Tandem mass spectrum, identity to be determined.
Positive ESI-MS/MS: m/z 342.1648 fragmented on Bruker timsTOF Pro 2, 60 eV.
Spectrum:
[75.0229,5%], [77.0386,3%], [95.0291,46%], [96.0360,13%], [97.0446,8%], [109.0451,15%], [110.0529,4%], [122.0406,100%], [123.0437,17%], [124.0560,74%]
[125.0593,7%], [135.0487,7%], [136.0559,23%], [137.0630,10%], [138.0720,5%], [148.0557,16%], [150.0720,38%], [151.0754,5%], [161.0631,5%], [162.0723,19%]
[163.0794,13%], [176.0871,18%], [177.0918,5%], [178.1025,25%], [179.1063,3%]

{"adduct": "[M+H]+", "fragments": "124.0560 C7H7FN+, 122.0406 C7H5FN+, 95.0291 C6H4F+", "formula": "C16H24FN3O2S", "smiles": "CN(C1CCN(c2ccc(F)cc2)CC1)S(=O)(=O)N1CCCC1"}
